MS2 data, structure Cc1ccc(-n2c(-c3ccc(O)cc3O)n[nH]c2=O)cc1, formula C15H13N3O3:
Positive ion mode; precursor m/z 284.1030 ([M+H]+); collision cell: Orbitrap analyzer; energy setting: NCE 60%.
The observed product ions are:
strong (>30%): 79.054 [C6H7+] 91.054 [C7H7+] 94.065 96.044 106.065 107.073 121.076 134.047 214.098
medium (5-30%): 95.049 [C6H7O+] 95.060 106.052 124.039 171.092 172.099 226.086
